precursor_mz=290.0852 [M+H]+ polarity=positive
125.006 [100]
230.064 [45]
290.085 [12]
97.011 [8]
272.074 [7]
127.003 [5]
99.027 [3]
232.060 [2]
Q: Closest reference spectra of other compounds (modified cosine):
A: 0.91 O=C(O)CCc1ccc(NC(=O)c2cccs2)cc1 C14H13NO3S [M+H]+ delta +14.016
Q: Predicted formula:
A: C15H15NO3S
Q: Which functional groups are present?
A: carboxylic acid, amide, benzene ring, thiophene
Q: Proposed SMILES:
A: Cc1ccc(C(=O)Nc2ccc(CCC(=O)O)cc2)s1
Q: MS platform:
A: Bruker timsTOF Pro 2
Q: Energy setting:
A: 20/40/60 eV combined
Q: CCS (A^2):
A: 169.9
